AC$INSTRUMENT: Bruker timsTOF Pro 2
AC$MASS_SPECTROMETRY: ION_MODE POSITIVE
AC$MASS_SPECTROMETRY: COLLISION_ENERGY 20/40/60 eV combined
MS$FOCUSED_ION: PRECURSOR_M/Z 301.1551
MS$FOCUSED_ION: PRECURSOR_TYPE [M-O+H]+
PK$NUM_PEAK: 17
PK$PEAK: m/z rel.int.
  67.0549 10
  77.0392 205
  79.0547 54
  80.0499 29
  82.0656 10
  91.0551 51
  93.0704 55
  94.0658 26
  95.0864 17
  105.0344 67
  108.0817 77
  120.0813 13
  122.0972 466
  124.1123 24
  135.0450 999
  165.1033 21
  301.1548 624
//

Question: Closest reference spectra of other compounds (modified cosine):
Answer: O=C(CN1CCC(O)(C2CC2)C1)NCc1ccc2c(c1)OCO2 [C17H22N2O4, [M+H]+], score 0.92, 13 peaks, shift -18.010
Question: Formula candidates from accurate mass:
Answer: C17H20N2O4 (+1.4 ppm), C15H25O5P (-3.9 ppm), C12H20F4N2O3 (+5.5 ppm), C9H25ClN6O2S (-6.6 ppm); 46 CHNOPSFCl formulas within 10 ppm
Question: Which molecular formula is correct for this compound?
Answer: C17H20N2O4
Question: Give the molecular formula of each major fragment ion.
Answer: 135.0450 C8H7O2+; 122.0972 C8H12N+; 108.0817 C7H10N+; 105.0344 C7H5O+; 77.0392 C6H5+
Question: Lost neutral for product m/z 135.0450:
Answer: C9H14N2O
Question: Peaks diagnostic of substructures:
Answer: 77.0392 = phenyl
Question: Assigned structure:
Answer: CC(Oc1ccc(OCc2noc3c2CCCC3)cc1)C(N)=O
